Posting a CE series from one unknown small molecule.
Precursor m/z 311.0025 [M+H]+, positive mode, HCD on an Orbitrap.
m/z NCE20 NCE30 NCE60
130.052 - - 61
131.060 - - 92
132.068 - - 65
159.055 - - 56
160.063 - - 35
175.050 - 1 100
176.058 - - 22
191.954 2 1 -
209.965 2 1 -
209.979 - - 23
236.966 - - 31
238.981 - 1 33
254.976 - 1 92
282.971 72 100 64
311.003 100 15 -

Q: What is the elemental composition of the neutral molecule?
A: C12H11BrN2O3
Q: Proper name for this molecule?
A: Ethyl 4-bromo-6-methoxy-1,5-naphthyridine-3-carboxylate
Q: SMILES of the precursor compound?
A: CCOC(=O)c1cnc2ccc(OC)nc2c1Br
